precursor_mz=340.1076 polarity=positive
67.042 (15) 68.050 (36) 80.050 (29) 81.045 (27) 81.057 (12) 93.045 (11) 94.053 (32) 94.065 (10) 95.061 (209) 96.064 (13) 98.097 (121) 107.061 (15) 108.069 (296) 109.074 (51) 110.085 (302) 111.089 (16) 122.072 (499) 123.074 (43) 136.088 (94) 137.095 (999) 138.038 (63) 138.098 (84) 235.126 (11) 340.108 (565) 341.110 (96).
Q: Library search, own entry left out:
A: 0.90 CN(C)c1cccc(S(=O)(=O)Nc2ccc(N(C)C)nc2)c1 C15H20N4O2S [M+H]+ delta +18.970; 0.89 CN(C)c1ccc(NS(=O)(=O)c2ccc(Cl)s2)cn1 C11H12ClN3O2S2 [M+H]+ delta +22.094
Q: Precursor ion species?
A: [M+H]+
Q: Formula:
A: C13H17N5O4S
Q: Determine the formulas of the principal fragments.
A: 122.072 C6H8N3+, 108.069 C6H8N2+, 95.061 C5H7N2+
Q: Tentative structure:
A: CN(C)c1ccc(NS(=O)(=O)c2cn(C)c(=O)n(C)c2=O)cn1
Q: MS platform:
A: Bruker timsTOF Pro 2
Q: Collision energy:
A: 20/40/60 eV combined
Q: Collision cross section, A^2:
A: 179.7
